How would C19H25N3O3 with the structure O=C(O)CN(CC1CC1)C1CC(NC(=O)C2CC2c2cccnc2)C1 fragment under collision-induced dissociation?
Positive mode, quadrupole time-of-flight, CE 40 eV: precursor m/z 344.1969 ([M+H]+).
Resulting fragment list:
strong (>30%): 118.0654 146.0606
medium (5-30%): 91.0544 128.0707 215.1187 243.1493
weak (<5%): 70.0650 82.0650 117.0576 172.1127 200.1071 244.1466 290.1487
Ion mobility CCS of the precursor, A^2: 180.1
